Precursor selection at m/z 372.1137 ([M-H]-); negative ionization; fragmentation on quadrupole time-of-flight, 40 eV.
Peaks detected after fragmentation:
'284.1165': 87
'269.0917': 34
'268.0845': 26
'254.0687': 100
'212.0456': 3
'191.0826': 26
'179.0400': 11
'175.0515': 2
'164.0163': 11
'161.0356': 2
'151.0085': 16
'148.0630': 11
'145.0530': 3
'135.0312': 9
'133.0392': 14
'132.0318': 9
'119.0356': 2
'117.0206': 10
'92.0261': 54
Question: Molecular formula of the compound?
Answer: C17H19N5O3S
Question: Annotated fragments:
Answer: 179.0400 C7H7N4S-; 151.0085 C5H3N4S-; 117.0206 C5HN4-; 92.0261 C4H2N3-
Question: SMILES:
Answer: COc1ccc(CNC(=O)C(C)Sc2ncc(C#N)c(N)n2)cc1OC
Question: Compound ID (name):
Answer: 2-[(4-amino-5-cyanopyrimidin-2-yl)sulfanyl]-N-[(3,4-dimethoxyphenyl)methyl]propanamide
